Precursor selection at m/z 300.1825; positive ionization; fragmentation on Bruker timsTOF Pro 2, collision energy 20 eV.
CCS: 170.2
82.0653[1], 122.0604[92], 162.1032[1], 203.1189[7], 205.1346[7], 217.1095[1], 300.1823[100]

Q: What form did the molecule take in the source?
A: [M+H]+
Q: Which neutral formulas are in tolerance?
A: C16H21N5O (+2.0 ppm), C12H26FNO6 (+2.7 ppm), C9H26N5O4P (+10.0 ppm); 17 CHNOPSFCl formulas within 10 ppm
Q: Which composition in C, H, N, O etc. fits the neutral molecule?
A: C16H21N5O
Q: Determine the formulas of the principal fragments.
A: 205.1346 C12H17N2O+, 203.1189 C12H15N2O+, 122.0604 C7H8NO+
Q: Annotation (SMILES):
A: COc1ccc(CN2CCC(Nc3cccnn3)CC2)cn1
Q: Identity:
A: N-{1-[(6-methoxypyridin-3-yl)methyl]piperidin-4-yl}pyridazin-3-amine
